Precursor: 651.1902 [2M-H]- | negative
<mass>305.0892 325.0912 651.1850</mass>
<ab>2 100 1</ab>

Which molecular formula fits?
C14H13F3N4O2
MS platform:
Bruker timsTOF Pro 2
CE:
20 eV
Collision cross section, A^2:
240.2
